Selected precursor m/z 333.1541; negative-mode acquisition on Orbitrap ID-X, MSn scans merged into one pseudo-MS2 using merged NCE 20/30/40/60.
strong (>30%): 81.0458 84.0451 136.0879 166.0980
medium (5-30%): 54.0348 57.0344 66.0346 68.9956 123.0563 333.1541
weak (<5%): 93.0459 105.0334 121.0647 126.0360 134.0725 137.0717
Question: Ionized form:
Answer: [M-H]-
Question: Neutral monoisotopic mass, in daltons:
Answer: 334.1617
Question: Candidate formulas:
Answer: C14H21F3N4O2 (-0.9 ppm), C12H26N6OS2 (+1.3 ppm), C15H25F2N2O2P (-2.4 ppm), C17H28F2S2 (+4.0 ppm), C15H26O8 (-4.2 ppm); 18 CHNOPSFCl formulas within 5 ppm
Question: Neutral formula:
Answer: C14H21F3N4O2
Question: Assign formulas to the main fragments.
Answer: 166.0980 C8H12N3O-; 136.0879 C7H10N3-; 84.0451 C4H6NO-
Question: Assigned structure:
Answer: CC(C)C(NC(=O)N1CCOC(c2ccnn2C)C1)C(F)(F)F
